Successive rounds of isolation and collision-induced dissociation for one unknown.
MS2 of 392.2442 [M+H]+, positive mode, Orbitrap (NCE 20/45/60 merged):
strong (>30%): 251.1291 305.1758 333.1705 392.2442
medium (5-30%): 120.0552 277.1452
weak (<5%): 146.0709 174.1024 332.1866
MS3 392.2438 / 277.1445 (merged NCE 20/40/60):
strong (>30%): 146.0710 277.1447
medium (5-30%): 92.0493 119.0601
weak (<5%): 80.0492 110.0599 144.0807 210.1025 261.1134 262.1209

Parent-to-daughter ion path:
C23H30N5O+, minus C6H13NO gives C17H17N4+
Question: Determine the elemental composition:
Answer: C23H29N5O
Question: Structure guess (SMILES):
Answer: Cc1ccc(-c2cc3c(N4CCC(C(=O)NC(C)C)CC4)nccn3n2)c(C)c1
Question: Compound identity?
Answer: 1-[2-(2,4-DIMETHYLPHENYL)PYRAZOLO[1,5-A]PYRAZIN-4-YL]-N-(PROPAN-2-YL)PIPERIDINE-4-CARBOXAMIDE
